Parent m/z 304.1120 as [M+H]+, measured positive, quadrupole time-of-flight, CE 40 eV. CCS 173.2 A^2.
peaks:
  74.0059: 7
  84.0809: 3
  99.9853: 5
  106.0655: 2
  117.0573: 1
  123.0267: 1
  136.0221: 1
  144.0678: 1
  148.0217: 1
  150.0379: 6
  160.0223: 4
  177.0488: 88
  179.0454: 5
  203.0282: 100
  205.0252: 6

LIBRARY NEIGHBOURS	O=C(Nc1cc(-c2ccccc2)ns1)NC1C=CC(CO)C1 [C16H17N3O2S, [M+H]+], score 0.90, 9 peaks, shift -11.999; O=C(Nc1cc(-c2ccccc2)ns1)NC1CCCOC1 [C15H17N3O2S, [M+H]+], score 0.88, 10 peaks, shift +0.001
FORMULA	C15H17N3O2S
FRAGMENTS	203.0282 C10H7N2OS+, 177.0488 C9H9N2S+, 160.0223 C9H6NS+
NAME	3-(2-cyclopropyl-2-hydroxyethyl)-1-(3-phenyl-1,2-thiazol-5-yl)urea
SMILES	O=C(NCC(O)C1CC1)Nc1cc(-c2ccccc2)ns1
